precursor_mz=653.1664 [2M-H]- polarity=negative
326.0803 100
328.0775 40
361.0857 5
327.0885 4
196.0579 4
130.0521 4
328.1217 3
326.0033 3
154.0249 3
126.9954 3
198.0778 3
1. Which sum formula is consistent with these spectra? C15H18ClNO5
2. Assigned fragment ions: 326.0803 C15H17ClNO5-; 130.0521 C5H8NO3-
3. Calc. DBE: 7
4. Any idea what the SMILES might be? CCC(Oc1ccccc1Cl)C(=O)N1CCOC(C(=O)O)C1
5. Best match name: 4-[2-(2-chlorophenoxy)butanoyl]morpholine-2-carboxylic acid
6. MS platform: Bruker timsTOF Pro 2
7. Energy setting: 40 eV
8. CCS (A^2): 235.1
